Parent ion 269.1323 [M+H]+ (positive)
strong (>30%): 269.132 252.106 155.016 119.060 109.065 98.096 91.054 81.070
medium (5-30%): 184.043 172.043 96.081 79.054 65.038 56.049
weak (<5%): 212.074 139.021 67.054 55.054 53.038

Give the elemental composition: C13H20N2O2S. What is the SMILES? Cc1ccc(S(=O)(=O)NC2CCCCC2N)cc1. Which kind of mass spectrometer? Orbitrap ID-X. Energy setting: merged NCE 20/30/60.
